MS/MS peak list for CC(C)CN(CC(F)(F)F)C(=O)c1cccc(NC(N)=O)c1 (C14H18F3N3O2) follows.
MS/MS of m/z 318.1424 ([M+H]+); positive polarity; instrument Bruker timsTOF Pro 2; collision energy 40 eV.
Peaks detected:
[mz 92.050, h 10, assignment C6H6N+; mz 103.018, h 12; mz 106.010, h 32, assignment C3H2F2NO+; mz 120.045, h 28, assignment C7H6NO+; mz 126.017, h 26, assignment C3H3F3NO+; mz 146.024, h 100, assignment C8H4NO2+; mz 225.048, h 25, assignment C10H7F2N2O2+; mz 245.054, h 53, assignment C10H8F3N2O2+]
Collision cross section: 168.5
